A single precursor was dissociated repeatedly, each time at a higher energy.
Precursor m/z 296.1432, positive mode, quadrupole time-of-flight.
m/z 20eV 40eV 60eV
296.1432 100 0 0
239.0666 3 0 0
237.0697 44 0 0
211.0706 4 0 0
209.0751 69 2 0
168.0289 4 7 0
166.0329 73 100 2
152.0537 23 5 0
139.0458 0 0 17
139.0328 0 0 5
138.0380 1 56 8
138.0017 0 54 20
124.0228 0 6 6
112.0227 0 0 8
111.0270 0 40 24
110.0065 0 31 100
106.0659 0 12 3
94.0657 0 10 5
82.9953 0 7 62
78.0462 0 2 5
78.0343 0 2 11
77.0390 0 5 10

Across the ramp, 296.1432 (C14H22N3O2S+) is the base peak at the low end and 110.0065 (C5H4NS+) at the high end.
{"adduct": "[M+H]+", "fragments": "237.0697 C11H13N2O2S+; 209.0751 C10H13N2OS+; 166.0329 C8H8NOS+; 139.0458 C7H9NS+; 138.0380 C7H8NS+; 138.0017 C6H4NOS+; 110.0065 C5H4NS+; 78.0343 C5H4N+", "formula": "C14H21N3O2S", "smiles": "CCCNC(=O)CN(C)C(=O)c1ccnc(SCC)c1"}
